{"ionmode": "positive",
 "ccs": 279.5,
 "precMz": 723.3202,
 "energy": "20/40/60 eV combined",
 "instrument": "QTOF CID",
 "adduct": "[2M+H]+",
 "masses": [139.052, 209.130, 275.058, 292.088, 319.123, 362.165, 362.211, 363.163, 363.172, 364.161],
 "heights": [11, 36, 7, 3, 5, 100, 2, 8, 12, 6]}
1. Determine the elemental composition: C19H24ClN3O2
2. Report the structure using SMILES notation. CCC(CC)c1cc(C(=O)N2CCNC(c3ccccc3Cl)C2)on1
